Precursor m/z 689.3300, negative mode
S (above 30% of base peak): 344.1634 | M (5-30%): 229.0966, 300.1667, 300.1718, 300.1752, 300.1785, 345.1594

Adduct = [2M-H]-
Formula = C18H23N3O4
Fragments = 344.1634 C18H22N3O4-; 300.1718 C17H22N3O2-; 229.0966 C13H13N2O2-
Groups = carboxylic acid; amide; pyridine; piperidine; pyrrolidine
Smiles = Cc1ncc(C(=O)O)cc1C(=O)N1CCC(C(=O)N2CCCC2)CC1
Instrument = Bruker timsTOF Pro 2
Collision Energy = 40 eV
Ccs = 265.1
